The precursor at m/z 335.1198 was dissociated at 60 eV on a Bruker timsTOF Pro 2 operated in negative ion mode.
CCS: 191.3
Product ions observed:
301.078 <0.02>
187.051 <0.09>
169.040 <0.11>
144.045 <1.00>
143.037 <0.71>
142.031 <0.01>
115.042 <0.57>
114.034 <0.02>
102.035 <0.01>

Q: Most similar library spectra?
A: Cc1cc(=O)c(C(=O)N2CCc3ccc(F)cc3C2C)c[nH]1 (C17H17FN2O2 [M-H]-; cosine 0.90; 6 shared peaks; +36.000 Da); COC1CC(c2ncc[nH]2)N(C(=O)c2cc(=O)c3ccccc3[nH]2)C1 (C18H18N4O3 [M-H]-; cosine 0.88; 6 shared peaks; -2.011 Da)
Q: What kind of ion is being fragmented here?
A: [M-H]-
Q: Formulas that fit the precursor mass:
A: C20H17FN2O2 (-1.0 ppm), C9H22F2N4O5S (-2.4 ppm), C13H14F2N8O (+3.6 ppm), C20H20N2OS (-7.6 ppm), C8H23ClFN6O3P (+8.6 ppm); 63 CHNOPSFCl formulas within 10 ppm
Q: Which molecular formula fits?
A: C20H17FN2O2
Q: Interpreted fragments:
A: 187.051 C10H7N2O2-, 169.040 C10H5N2O-, 144.045 C9H6NO-, 143.037 C9H5NO-, 115.042 C8H5N-
Q: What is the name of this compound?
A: 3-(6-fluoro-1-methyl-1,2,3,4-tetrahydroisoquinoline-2-carbonyl)-1,4-dihydroquinolin-4-one
Q: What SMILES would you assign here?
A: c1(=O)c(C(=O)N2CCc3cc(F)ccc3C2C)c[nH]c2ccccc12
